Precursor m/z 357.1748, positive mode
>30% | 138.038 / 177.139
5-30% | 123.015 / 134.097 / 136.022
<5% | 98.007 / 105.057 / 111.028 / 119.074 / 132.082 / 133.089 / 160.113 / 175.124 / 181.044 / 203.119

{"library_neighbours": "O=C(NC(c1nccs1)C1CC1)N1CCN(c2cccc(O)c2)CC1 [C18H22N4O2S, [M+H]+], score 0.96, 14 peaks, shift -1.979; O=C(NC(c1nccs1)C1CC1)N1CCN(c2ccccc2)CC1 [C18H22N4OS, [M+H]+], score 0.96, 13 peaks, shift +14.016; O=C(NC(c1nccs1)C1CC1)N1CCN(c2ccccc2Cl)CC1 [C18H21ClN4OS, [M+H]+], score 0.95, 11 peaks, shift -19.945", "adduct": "[M+H]+", "formula": "C19H24N4OS", "smiles": "Cc1cccc(N2CCN(C(=O)NC(c3nccs3)C3CC3)CC2)c1", "instrument": "Bruker timsTOF Pro 2", "collision_energy": "40 eV", "ccs": "193.0"}
